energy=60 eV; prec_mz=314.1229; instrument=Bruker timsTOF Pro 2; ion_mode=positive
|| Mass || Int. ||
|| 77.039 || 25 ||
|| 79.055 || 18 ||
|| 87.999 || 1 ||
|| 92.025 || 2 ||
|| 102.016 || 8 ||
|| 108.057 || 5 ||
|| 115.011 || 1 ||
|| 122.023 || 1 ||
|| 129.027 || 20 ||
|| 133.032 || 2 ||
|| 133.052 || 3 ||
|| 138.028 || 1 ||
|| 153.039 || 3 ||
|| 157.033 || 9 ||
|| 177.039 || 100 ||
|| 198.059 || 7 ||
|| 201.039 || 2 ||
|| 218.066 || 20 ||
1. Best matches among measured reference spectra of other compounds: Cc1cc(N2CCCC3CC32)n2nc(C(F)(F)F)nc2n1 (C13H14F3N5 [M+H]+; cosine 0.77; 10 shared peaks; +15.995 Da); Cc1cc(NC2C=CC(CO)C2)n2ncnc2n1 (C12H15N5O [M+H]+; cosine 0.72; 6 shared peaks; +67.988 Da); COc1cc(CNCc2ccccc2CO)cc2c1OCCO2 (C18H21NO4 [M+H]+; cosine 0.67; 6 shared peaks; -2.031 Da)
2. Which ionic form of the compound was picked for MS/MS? [M+H]+
3. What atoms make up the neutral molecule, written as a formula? C13H14F3N5O
4. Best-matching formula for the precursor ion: C13H15F3N5O+
5. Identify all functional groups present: alcohol, pyrimidine, trifluoromethyl
6. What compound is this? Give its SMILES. FC(F)(F)c1nc2nc(C)cc(NC3C=CC(CO)C3)n2n1
